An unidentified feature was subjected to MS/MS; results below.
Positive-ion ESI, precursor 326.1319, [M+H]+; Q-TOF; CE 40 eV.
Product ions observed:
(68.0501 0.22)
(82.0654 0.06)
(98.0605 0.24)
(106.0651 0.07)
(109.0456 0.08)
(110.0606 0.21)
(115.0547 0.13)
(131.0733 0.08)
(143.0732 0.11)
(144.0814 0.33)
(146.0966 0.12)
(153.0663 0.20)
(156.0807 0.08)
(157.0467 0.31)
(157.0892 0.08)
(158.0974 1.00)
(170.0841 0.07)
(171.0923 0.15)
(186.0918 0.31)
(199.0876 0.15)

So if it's [M+H]+, the molecule itself is 326.1319 - 1.0073 = 325.1246 Da.
46 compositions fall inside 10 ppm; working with C15H17F2N3O3 (+2.5 ppm; RDBE 8).
What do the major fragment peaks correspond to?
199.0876 C9H12FN2O2+, loss of C6H6FNO
171.0923 C8H12FN2O+, loss of C7H6FNO2
157.0467 C8H7F2O+, loss of C7H11N3O2
153.0663 C7H9N2O2+, loss of C8H9F2NO
106.0651 C7H8N+, loss of C8H10F2N2O3
98.0605 C5H8NO+, loss of C10H10F2N2O2
82.0654 C5H8N+, loss of C10H10F2N2O3
68.0501 C4H6N+, loss of C11H12F2N2O3
Observed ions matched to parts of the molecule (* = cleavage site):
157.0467 *Cc1cccc(OC(F)F)c1
153.0663 *C(=O)NCc1c(C)noc1C
106.0651 *NCc1cccc(*)c1
98.0605 *c1c(C)noc1C
It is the C15H17F2N3O3 compound drawn as Cc1noc(C)c1CNC(=O)NCc1cccc(OC(F)F)c1.
